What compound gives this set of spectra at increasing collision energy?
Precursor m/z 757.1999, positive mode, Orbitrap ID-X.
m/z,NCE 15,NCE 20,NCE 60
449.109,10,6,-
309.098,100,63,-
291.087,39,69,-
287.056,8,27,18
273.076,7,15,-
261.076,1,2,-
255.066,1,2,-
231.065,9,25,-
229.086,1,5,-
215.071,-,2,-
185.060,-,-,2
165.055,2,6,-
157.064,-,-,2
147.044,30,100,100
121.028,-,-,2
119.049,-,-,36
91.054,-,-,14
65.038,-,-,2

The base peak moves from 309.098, C15H17O7+, at the lowest energy to 147.044, C9H7O2+, at the highest.
Adduct: [M+H]+
Formula: C36H36O18
Np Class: Shikimates and Phenylpropanoids / Flavonoids / Flavonols
Smiles: c1cc(-c2oc3cc(OC4OC(CO)C(O)C(O)C4O)cc(O)c3c(=O)c2OC2OC(CO)C(O)C(O)C2OC(=O)C=Cc2ccc(O)cc2)ccc1O
